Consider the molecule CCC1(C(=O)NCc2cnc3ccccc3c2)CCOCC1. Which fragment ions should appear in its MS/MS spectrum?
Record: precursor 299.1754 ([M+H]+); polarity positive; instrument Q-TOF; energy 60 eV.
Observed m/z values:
89.039 (45), 115.055 (999), 129.058 (112), 130.066 (319), 140.050 (97), 142.066 (636), 143.074 (594), 156.069 (60), 157.077 (559), 159.093 (43), 185.072 (88), 225.103 (39)
